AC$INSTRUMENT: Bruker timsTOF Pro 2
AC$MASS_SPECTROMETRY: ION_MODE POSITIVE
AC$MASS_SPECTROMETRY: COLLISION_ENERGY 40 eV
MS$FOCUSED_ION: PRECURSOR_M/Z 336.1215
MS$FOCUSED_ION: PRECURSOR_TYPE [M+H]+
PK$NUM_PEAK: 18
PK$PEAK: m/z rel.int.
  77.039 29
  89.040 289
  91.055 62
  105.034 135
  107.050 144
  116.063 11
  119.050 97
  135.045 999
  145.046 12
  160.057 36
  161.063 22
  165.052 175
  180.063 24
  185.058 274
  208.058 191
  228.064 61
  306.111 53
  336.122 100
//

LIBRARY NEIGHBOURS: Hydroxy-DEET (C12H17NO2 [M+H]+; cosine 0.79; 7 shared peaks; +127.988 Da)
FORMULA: C18H16F3NO2
SMILES: O=C(c1cccc(CO)c1)N1CCc2c(cccc2C(F)(F)F)C1
